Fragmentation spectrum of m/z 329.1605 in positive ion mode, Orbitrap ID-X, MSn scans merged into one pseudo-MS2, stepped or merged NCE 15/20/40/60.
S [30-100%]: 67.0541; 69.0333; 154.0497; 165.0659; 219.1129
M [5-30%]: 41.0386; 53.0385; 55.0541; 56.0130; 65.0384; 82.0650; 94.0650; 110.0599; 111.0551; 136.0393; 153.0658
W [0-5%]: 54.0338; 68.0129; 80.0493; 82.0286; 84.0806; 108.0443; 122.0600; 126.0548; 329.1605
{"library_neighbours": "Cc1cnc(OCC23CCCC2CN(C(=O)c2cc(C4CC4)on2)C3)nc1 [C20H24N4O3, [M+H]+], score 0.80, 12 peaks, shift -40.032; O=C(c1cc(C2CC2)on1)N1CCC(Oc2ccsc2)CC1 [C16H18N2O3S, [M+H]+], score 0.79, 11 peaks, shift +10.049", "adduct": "[M+H]+", "formula": "C17H20N4O3", "smiles": "Cc1ccc(OC2CCN(C(=O)c3cc(C4CC4)on3)CC2)nn1"}
